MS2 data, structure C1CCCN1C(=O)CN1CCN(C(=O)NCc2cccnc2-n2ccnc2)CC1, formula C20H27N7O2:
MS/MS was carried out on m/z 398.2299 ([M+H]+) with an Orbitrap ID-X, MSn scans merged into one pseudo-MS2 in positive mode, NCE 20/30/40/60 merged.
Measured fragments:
S (above 30% of base peak): 99.0917,198.1601
M (5-30%): 70.0651,56.0495,201.0772,398.2300,158.0713,42.0339,44.0495,125.0709
W (below 5%): 97.0760,84.0682,299.1617,72.0807,131.0603,133.0396,78.0338
